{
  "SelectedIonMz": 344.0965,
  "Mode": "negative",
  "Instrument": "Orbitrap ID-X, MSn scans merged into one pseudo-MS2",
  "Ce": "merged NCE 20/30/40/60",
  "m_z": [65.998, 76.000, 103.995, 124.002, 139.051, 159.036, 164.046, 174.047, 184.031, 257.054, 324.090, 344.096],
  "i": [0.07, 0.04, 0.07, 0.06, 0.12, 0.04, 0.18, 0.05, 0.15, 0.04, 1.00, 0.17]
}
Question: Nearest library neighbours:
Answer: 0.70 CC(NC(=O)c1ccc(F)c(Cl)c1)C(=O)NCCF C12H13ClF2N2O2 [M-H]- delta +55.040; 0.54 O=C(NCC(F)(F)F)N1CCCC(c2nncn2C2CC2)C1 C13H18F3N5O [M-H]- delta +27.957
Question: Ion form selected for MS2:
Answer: [M-H]-
Question: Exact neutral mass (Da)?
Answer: 345.1037
Question: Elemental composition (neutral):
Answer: C16H13F2N5O2
Question: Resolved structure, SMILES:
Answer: c1(F)cccc(F)c1Nc1cc(-n2ncc(C(=O)OC)c2C)ncn1
